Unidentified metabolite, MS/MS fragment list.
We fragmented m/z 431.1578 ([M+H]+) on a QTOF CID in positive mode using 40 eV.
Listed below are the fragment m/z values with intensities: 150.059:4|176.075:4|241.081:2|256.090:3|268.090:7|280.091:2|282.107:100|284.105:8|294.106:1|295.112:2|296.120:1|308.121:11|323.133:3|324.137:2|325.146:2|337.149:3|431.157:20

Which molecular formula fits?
C21H26N4O2S2
What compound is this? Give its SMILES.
Cc1ccc(-c2csc3ncnc(N4CCN(CCS(C)(=O)=O)CC4)c23)cc1C
Q: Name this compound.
1-[5-(3,4-dimethylphenyl)thieno[2,3-d]pyrimidin-4-yl]-4-(2-methanesulfonylethyl)piperazine
